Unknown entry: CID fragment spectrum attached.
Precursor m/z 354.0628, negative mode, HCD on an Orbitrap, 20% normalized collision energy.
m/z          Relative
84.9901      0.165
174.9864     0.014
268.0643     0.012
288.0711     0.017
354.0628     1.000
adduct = [M-H]-
neutral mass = 355.0701
formula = C13H16F3NO5S
rdbe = 5
smiles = COCC1CCN(S(=O)(=O)c2c(O)cccc2OC(F)(F)F)C1
